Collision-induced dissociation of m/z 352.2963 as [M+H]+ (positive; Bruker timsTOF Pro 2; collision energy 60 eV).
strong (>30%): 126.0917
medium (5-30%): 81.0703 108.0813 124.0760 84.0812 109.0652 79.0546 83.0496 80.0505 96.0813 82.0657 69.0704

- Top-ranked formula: C20H37N3O2
- Any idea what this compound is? 3-[(cyclooctylcarbamoyl)methyl]-N-(2-methylpropyl)piperidine-1-carboxamide
- Structural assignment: C1CCCCCCC1NC(=O)CC1CCCN(C(=O)NCC(C)C)C1
